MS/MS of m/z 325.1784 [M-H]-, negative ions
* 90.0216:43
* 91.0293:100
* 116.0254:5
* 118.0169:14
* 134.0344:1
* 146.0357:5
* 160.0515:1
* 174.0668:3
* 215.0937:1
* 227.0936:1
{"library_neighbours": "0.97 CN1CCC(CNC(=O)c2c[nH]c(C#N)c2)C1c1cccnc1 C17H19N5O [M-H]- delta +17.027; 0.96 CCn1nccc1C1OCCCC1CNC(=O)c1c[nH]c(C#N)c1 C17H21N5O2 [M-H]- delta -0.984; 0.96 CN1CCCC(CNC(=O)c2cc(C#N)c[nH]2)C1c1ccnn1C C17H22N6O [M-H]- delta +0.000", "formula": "C17H22N6O", "precursor_ion": "C17H21N6O-", "fragments": "146.0357 C7H4N3O-, 116.0254 C6H2N3-, 91.0293 C5H3N2-, 90.0216 C5H2N2-", "groups": "amide; tertiary amine; nitrile; piperidine; pyrazole", "smiles": "CN1CCCC(CNC(=O)c2c[nH]c(C#N)c2)C1c1ccnn1C", "instrument": "Bruker timsTOF Pro 2", "collision_energy": "60 eV", "ccs": "198.8"}
